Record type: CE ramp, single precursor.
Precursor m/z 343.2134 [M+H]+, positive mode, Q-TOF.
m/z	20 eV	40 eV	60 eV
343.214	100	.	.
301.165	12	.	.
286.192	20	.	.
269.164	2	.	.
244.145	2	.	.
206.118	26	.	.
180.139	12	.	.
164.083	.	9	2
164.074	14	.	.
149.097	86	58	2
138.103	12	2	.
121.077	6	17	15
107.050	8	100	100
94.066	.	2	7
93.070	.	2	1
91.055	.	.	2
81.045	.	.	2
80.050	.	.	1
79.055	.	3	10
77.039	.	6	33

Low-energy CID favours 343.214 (C19H27N4O2+), whereas high-energy CID favours 107.050 (C7H7O+).
Q: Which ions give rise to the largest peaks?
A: 301.165 C16H21N4O2+; 206.118 C12H16NO2+; 180.139 C11H18NO+; 149.097 C10H13O+; 138.103 C7H12N3+; 121.077 C7H9N2+; 107.050 C7H7O+; 79.055 C6H7+
Q: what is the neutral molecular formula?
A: C19H26N4O2
Q: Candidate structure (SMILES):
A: CC(C)Oc1cccc(CN(C)C(=O)NC2CCc3[nH]ncc3C2)c1
